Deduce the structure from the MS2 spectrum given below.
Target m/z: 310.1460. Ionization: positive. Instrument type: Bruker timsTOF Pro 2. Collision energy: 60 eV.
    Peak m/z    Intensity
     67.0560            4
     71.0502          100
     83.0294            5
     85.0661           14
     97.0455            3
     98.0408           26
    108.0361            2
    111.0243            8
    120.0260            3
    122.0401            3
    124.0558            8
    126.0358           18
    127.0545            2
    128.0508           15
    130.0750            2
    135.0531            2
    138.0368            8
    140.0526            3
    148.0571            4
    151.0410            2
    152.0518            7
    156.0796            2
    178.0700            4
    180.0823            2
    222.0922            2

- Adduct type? [M+H]+
- Neutral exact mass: 309.1376
- Deduce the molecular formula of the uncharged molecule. C16H20FNO4
- rdbe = 7
- What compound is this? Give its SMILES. O=C(Nc1cc(F)ccc1OCC1CCCO1)C1CCCO1
